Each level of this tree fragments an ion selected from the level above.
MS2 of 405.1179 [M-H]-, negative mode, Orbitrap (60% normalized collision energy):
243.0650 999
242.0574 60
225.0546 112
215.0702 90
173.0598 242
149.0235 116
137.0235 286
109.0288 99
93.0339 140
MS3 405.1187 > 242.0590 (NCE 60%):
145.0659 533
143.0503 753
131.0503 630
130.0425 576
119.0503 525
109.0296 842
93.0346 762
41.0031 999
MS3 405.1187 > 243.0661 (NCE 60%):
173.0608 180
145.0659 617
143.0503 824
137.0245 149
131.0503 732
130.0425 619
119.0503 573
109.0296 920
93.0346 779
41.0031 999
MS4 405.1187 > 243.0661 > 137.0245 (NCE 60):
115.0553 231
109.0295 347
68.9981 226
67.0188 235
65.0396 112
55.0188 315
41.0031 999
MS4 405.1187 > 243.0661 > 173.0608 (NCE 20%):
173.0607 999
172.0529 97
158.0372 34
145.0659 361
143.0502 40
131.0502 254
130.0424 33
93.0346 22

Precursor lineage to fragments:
C20H21O9- -(C6H11O5)-> C14H10O4-
C20H21O9- -(C6H10O5)-> C14H11O4- -(C7H6O)-> C7H5O3-
Formula	C20H22O9
Smiles	OCC1OC(Oc2c(O)cc(O)cc2C=Cc2ccc(O)cc2)C(O)C(O)C1O
